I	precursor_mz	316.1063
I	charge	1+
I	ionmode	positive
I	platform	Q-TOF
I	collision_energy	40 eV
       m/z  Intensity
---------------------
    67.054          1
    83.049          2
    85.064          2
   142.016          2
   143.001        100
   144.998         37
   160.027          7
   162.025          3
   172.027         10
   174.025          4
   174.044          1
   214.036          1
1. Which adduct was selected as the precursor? [M+H]+
2. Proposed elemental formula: C13H18ClN3O4
3. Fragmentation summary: 172.027 C6H7ClN3O+; 160.027 C5H7ClN3O+; 143.001 C5H4ClN2O+
4. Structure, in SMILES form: Cn1cc(Cl)c(C(=O)N(CCC(=O)O)C2CCOCC2)n1
